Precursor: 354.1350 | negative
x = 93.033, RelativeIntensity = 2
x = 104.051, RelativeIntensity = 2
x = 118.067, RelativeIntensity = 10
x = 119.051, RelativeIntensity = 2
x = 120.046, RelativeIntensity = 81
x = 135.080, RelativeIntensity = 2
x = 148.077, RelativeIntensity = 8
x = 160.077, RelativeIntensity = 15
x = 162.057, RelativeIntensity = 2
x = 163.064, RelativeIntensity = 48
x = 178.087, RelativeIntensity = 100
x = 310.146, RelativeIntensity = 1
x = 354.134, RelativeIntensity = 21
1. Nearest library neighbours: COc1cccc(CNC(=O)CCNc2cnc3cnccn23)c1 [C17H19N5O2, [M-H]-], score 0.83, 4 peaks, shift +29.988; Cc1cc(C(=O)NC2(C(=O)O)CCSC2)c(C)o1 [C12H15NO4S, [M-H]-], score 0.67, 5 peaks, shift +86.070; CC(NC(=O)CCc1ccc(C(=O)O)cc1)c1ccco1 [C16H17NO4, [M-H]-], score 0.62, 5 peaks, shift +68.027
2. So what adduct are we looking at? [M-H]-
3. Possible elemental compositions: C20H21NO5 (+0.9 ppm), C13H21N7O3S (-1.1 ppm), C15H30ClNO2S2 (+4.6 ppm), C11H20F3N7OS (+5.8 ppm), C12H22FN3O8 (+9.0 ppm); 64 CHNOPSFCl formulas within 10 ppm
4. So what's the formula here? C20H21NO5
5. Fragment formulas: 178.087 C10H12NO2-, 163.064 C9H9NO2-, 160.077 C10H10NO-, 148.077 C9H10NO-, 120.046 C7H6NO-, 118.067 C8H8N-
6. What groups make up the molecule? carboxylic acid, amide, methoxy, benzene ring
7. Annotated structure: COc1ccc(CNC(=O)CC2OCCc3ccccc32)cc1C(=O)O
8. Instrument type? Bruker timsTOF Pro 2
9. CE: 20/40/60 eV combined
10. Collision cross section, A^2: 191.5
